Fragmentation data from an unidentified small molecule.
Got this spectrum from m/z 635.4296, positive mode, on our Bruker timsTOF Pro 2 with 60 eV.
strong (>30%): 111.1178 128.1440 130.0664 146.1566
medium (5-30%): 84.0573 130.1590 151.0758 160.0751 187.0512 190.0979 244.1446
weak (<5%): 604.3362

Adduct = [2M+H]+
Formula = C18H27N3O2
Smiles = CC(NC(=O)NCC(C)(C)C(O)C(C)C)c1cccc(C#N)c1
